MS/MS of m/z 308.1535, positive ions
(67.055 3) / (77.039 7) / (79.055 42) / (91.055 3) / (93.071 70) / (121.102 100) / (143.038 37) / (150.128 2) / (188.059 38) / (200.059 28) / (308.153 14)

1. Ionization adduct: [M+H]+
2. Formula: C16H22ClN3O
3. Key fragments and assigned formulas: 200.059 C8H11ClN3O+; 188.059 C7H11ClN3O+; 143.038 C6H8ClN2+; 121.102 C9H13+; 93.071 C7H9+; 91.055 C7H7+; 79.055 C6H7+; 77.039 C6H5+
4. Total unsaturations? 7
5. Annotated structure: Cc1nn(CC(=O)N2CC3(CCC3)C2C2CC2)c(C)c1Cl
6. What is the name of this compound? 2-(4-chloro-3,5-dimethyl-1H-pyrazol-1-yl)-1-{1-cyclopropyl-2-azaspiro[3.3]heptan-2-yl}ethan-1-one
7. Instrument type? Bruker timsTOF Pro 2
8. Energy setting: 20 eV
9. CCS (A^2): 176.7
